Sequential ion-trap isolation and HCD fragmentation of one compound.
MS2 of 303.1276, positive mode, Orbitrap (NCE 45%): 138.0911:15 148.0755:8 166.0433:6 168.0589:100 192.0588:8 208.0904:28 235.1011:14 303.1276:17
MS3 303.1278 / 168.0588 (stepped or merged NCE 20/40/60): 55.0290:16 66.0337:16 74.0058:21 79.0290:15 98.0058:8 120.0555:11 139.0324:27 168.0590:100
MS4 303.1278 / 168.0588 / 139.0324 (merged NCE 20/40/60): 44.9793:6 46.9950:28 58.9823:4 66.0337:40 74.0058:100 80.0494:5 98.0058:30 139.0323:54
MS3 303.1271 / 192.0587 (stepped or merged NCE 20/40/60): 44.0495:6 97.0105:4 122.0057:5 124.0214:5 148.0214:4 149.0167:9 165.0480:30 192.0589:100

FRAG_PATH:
C15H19N4OS+, minus C8H9NO gives C7H10N3S+, minus CH3N gives C6H7N2S+
C15H19N4OS+, minus C6H9NO gives C9H10N3S+
Question: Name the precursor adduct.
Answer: [M+H]+
Question: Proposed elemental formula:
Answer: C15H18N4OS
Question: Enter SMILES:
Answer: CSc1nc(C)cc(N2CC(COc3cccnc3)C2)n1
